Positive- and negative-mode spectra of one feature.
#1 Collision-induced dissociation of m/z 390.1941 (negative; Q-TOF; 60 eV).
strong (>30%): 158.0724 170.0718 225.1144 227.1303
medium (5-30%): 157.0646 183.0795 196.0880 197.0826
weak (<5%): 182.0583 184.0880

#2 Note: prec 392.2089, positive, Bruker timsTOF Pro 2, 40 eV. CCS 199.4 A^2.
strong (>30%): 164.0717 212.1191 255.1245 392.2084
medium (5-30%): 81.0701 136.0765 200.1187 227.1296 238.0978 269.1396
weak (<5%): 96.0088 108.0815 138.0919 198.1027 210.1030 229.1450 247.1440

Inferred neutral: 391.2014 from 390.1941 as [M-H]-; 391.2016 from 392.2089 as [M+H]+
Formula	C22H25N5O2
Fragments	from the [M+H]+ precursor, 255.1245 C14H15N4O+, 227.1296 C13H15N4+, 212.1191 C13H14N3+, 164.0717 C9H10NO2+, 136.0765 C8H10NO+
Smiles	O=C(c1coc(C2CCCC2)n1)N1CCCC(c2n[nH]c(-c3ccccc3)n2)C1
